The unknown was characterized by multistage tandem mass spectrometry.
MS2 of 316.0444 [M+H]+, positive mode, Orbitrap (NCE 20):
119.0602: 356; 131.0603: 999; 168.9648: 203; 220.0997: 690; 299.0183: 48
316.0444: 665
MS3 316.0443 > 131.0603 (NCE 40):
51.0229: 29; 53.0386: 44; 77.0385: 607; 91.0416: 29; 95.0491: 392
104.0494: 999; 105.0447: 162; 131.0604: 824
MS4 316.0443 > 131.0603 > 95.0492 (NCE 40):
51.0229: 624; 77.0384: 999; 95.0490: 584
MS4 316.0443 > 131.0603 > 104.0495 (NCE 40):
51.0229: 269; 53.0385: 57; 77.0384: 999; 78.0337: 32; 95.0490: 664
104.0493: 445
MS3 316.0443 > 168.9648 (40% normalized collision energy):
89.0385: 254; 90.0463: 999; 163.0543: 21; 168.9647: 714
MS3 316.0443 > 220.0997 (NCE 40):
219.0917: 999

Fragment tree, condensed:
C15H15BrN3+ -(C7H8BrN)-> C8H7N2+ -(CHN)-> C7H6N+
C15H15BrN3+ -(C8H9N3)-> C7H6Br+
C15H15BrN3+ -(BrH3N)-> C15H12N2+
{"formula": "C15H14BrN3", "smiles": "Brc1ccc(CNCc2nc3ccccc3[nH]2)cc1"}
